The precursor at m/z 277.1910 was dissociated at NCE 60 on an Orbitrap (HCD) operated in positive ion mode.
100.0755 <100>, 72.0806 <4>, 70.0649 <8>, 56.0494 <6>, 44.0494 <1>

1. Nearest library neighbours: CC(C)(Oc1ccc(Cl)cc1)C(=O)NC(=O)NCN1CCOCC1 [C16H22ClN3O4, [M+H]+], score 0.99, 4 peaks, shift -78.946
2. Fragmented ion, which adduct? [M+H]+
3. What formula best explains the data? C16H24N2O2
4. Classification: Indoles and derivatives
5. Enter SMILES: CCc1c(C)[nH]c2c1C(=O)C(CN1CCOCC1)CC2
6. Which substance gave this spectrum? Molindone
